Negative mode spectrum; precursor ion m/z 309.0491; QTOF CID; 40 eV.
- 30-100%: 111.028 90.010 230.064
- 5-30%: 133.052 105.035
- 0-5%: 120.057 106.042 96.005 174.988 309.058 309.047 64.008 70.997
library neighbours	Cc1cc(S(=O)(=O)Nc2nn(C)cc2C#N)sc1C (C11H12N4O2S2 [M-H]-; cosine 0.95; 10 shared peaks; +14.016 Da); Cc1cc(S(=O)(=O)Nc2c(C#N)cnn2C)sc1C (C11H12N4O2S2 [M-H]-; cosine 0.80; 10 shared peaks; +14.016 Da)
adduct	[M-H]-
formula	C12H14N4O2S2
precursor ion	C12H13N4O2S2-
fragments	174.988 C6H7O2S2-, 133.052 C6H5N4-, 120.057 C6H6N3-, 111.028 C6H7S-, 106.042 C5H4N3-, 96.005 C5H4S-
smiles	c1(C)sc(S(=O)(=O)Nc2nn(C)c(C)c2C#N)cc1C
